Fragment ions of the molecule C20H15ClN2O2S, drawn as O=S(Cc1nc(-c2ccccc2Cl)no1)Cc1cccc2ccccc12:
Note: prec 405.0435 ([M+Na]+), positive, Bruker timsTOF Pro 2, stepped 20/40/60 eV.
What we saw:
MZ	I(rel)
212.0271	0.36
216.0069	0.10
262.9650	0.09
263.9728	1.00
405.0433	0.93
Ion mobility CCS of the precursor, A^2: 176.6
